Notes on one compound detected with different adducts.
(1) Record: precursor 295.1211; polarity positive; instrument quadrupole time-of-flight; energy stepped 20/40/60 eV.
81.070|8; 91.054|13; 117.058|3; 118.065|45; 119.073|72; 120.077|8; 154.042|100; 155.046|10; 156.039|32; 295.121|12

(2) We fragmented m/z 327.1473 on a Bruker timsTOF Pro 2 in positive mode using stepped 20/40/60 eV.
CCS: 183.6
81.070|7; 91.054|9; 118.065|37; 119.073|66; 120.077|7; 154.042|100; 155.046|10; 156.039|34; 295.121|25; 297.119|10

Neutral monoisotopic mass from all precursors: 326.1400 from 295.1211 as [M+H-CH3OH]+, 326.1400 from 327.1473 as [M+H]+.
FORMULA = C16H23ClN2O3
FRAGMENTS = from the [M+H-CH3OH]+ precursor, 154.042 C8H9ClN+, 119.073 C8H9N+, 118.065 C8H8N+, 91.054 C7H7+, 81.070 C6H9+
SMILES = COC(CNC(=O)NC1CCC(O)CC1)c1ccc(Cl)cc1
NAME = 1-[2-(4-chlorophenyl)-2-methoxyethyl]-3-(4-hydroxycyclohexyl)urea
